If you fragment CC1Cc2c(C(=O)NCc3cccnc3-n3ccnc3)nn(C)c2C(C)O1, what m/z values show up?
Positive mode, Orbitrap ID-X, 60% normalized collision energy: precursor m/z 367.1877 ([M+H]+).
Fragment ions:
(80.0496;7) [C5H6N+] (94.0653;4) [C6H8N+] (104.0496;3) [C7H6N+] (108.0446;12) [C6H6NO+]
(117.0449;3) [C7H5N2+] (121.0763;3) [C7H9N2+] (131.0606;23) [C8H7N2+] (135.0556;3) [C7H7N2O+]
(147.0920;2) [C9H11N2+] (149.0712;70) [C8H9N2O+] (157.0637;4) (158.0715;37) [C9H8N3+]
(167.0818;100) [C8H11N2O2+] (193.0977;16) [C10H13N2O2+] (211.1083;52)
